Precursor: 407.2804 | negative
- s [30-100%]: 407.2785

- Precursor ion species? [M-H]-
- Mass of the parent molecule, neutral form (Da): 408.2876
- Formula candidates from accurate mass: C24H40O5 (+0.2 ppm), C22H42F2O2S (+0.8 ppm), C18H41N4O4P (+2.8 ppm); 15 CHNOPSFCl formulas within 5 ppm
- Anyone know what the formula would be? C24H40O5
- Give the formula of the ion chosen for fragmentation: C24H39O5-
- Instrument: Orbitrap ID-X
- Energy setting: NCE 20
